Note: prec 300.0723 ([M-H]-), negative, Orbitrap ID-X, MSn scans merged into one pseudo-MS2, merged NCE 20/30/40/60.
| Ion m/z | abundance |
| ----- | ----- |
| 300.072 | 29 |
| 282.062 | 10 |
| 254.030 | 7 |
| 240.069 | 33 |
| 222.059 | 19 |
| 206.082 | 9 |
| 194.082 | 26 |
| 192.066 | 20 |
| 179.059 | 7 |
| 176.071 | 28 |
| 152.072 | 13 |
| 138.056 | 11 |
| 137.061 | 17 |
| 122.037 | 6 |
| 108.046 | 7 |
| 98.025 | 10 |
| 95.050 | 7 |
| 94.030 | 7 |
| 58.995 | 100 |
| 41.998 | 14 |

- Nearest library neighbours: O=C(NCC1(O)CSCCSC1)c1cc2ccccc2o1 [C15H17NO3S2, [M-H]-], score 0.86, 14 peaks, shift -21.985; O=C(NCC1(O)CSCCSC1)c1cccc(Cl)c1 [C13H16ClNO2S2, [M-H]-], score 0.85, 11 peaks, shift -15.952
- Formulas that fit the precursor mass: C14H12FN5S (-0.6 ppm), C15H18Cl2FN (-1.5 ppm), C13H19NO3S2 (-3.5 ppm), C11H13F2N5OS (-4.4 ppm); 21 CHNOPSFCl formulas within 5 ppm
- Proposed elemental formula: C13H19NO3S2
- Precursor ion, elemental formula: C13H18NO3S2-
- Top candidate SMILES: Cc1cc(C(=O)NCC2(O)CSCCSC2)c(C)o1
